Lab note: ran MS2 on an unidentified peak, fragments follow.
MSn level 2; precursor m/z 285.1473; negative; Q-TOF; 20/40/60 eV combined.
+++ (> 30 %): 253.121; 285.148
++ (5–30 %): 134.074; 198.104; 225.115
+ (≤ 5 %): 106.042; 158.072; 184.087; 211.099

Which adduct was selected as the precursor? [M-H]-. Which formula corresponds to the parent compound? C14H18N6O. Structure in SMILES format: n1c(N2CC(OC)C(c3c[nH]nn3)C2)ccnc1C1CC1.
